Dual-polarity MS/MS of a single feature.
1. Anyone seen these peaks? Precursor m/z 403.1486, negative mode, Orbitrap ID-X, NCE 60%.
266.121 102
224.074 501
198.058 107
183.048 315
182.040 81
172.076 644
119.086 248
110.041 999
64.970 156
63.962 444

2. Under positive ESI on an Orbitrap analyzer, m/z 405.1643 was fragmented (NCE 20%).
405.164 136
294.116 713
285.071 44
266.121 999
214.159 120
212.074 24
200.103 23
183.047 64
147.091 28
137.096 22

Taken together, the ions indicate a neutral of 404.1559 from 403.1486 as [M-H]-, 404.1570 from 405.1643 as [M+H]+.
Based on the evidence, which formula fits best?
C21H25FN2O3S
MS2 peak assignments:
from the [M+H]+ precursor, 294.116 C15H20NO3S+; 285.071 C12H14FN2O3S+; 266.121 C14H20NO2S+; 183.047 C9H11O2S+
Structural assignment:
Cc1cc(C)c(S(=O)(=O)N2CCCC(C(=O)Nc3ccccc3F)C2)c(C)c1
